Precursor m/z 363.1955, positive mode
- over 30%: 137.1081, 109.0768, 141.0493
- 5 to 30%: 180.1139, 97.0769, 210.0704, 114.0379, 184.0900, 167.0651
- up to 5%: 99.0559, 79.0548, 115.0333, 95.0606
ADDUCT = [M+H]+
NEUTRAL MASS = 362.1889
FORMULA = C17H26N6OS
PRECURSOR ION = C17H27N6OS+
RDBE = 8
SMILES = Cc1csc(N2CCN(C(=O)NCCCn3nc(C)cc3C)CC2)n1
NAME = N-[3-(3,5-dimethyl-1H-pyrazol-1-yl)propyl]-4-(4-methyl-1,3-thiazol-2-yl)piperazine-1-carboxamide
INSTRUMENT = Bruker timsTOF Pro 2
COLLISION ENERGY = 60 eV
CCS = 191.6
